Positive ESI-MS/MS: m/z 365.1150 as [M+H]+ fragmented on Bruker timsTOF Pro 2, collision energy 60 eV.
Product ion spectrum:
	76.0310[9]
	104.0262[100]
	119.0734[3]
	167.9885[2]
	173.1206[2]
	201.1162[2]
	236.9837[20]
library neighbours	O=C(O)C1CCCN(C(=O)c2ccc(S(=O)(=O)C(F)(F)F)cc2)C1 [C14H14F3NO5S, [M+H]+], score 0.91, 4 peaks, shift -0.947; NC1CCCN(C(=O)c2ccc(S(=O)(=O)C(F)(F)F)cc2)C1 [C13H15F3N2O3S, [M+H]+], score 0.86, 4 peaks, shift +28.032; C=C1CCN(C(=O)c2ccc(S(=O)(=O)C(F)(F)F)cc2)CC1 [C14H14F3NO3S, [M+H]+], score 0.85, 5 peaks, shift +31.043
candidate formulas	C13H14ClFN10 (+0.5 ppm), C15H19F3N2O3S (+2.4 ppm), C20H16F4O2 (-2.5 ppm); 127 CHNOPSFCl formulas within 10 ppm
formula	C15H19F3N2O3S
fragments	236.9837 C8H4F3O3S+, 104.0262 C7H4O+, 76.0310 C6H4+
smiles	S(=O)(=O)(c1ccc(C(=O)N2CCCC(CNC)C2)cc1)C(F)(F)F
